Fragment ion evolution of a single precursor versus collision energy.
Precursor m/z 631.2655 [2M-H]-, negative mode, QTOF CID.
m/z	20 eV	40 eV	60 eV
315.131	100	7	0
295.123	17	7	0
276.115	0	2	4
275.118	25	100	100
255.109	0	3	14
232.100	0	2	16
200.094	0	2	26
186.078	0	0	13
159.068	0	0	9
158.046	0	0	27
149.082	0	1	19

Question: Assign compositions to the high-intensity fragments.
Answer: 149.082 C7H9N4-
Question: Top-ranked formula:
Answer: C11H15F3N8
Question: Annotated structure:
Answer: FC(F)(F)Cn1nnnc1CN1CCCCC1c1nc[nH]n1
